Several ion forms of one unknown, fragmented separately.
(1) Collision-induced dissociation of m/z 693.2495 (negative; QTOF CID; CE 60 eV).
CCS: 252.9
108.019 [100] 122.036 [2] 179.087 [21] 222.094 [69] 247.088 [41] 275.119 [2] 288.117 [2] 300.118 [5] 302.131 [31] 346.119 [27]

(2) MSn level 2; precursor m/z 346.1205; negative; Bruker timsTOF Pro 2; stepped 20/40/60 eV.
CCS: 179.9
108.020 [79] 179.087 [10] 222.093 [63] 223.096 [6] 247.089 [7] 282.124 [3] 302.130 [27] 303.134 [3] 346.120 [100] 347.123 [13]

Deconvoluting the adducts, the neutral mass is 347.1284 from 693.2495 as [2M-H]-, 347.1278 from 346.1205 as [M-H]-.
FORMULA: C17H18FN3O4
FRAGMENTS: from the [2M-H]- precursor, 302.131 C16H17FN3O2-, 222.094 C12H13FNO2-, 108.019 C4H2N3O-
SMILES: O=C(O)Cn1ccc(NC(=O)C2(c3ccc(F)cc3)CCOCC2)n1
